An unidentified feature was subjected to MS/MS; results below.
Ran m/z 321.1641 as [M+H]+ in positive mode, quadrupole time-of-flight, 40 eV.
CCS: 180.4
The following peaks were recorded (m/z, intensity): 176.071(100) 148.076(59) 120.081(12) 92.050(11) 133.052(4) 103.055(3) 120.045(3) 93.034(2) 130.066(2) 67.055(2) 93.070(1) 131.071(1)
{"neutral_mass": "320.1558", "fragments": "176.071 C10H10NO2+; 148.076 C9H10NO+; 120.081 C8H10N+", "formula": "C17H24N2O2S", "smiles": "c1cc(NC(=O)CC)cc(C(=O)NC2CCCC2SCC)c1", "name": "N-[2-(ethylsulfanyl)cyclopentyl]-3-propanamidobenzamide"}
